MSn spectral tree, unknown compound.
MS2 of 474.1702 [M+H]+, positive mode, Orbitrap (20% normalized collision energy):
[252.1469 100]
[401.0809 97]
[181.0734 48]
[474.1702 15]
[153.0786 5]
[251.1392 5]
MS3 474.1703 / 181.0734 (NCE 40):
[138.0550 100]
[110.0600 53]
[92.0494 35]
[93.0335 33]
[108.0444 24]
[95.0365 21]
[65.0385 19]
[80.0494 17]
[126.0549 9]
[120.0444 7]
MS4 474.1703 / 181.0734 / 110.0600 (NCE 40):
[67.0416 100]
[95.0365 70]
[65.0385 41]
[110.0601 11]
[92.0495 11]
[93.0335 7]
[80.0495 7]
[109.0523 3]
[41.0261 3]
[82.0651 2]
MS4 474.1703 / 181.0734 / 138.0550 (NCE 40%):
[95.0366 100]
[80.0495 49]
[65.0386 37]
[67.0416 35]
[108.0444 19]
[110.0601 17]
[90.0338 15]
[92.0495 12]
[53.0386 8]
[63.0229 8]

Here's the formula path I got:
C23H28N3O6S+, minus C14H17N2O3S gives C9H11NO3+, minus C2H3O gives C7H8NO2+
Question: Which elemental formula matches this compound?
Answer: C23H27N3O6S
Question: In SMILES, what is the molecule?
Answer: CCN(CC)C(=O)c1cc(NS(=O)(=O)c2ccc3[nH]c(=O)cc(C)c3c2)c(OC)c(OC)c1
